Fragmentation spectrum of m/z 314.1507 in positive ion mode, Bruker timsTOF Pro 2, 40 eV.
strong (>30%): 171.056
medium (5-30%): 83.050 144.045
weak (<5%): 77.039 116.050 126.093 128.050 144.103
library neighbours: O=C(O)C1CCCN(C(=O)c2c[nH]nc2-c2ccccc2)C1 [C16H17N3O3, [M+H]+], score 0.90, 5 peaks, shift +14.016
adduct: [M+H]+
formula: C17H19N3O3
fragments: 171.056 C10H7N2O+, 83.050 C5H7O+
smiles: O=C(c1c[nH]nc1-c1ccccc1)N1CCOC2(CCOC2)C1
name: 9-(3-phenyl-1H-pyrazole-4-carbonyl)-2,6-dioxa-9-azaspiro[4.5]decane
